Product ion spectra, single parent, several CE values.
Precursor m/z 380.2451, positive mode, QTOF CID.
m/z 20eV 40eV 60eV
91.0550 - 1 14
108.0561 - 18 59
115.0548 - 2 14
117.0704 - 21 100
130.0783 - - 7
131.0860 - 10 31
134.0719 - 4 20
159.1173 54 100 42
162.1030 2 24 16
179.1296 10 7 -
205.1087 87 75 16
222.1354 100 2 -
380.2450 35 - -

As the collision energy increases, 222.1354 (C10H16N5O+) gives way to 117.0704 (C9H9+) as the dominant ion.
Adduct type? [M+H]+
Major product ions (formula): 222.1354 C10H16N5O+; 205.1087 C10H13N4O+; 179.1296 C9H15N4+; 162.1030 C9H12N3+; 159.1173 C12H15+; 134.0719 C7H8N3+; 131.0860 C10H11+; 117.0704 C9H9+
Molecular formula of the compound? C22H29N5O
SMILES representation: CC(NC(=O)NC1CCN(c2cccnn2)CC1)c1ccc2c(c1)CCCC2
